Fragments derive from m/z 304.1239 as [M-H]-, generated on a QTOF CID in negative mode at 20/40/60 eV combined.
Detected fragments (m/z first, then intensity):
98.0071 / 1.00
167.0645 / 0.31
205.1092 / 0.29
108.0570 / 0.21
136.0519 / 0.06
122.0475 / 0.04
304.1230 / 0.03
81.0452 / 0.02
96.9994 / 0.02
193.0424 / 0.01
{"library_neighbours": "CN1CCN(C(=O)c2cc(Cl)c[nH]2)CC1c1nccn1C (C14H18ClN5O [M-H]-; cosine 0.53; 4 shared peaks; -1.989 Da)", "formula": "C14H19N5OS", "smiles": "s1cc(C)nc1C(NC(=O)NCc1ccnn1C)C1CC1"}
